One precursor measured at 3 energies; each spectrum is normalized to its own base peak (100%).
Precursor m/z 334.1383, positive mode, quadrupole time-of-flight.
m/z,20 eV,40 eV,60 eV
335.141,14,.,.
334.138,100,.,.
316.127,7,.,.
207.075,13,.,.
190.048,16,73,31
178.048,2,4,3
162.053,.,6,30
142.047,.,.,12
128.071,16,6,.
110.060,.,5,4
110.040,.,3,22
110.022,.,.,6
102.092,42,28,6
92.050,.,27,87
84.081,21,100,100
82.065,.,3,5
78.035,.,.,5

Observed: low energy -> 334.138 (C14H19F3N3O3+) base peak; high energy -> 84.081 (C5H10N+) base peak.
- How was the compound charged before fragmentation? [M+H]+
- Assign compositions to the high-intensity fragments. 207.075 C8H10F3N2O+, 190.048 C8H7F3NO+, 162.053 C7H7F3N+, 142.047 C7H6F2N+, 128.071 C6H10NO2+, 102.092 C5H12NO+, 92.050 C6H6N+, 84.081 C5H10N+
- So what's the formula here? C14H18F3N3O3
- Structure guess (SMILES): O=C(NCc1cccnc1OCC(F)(F)F)N1CCCC(O)C1
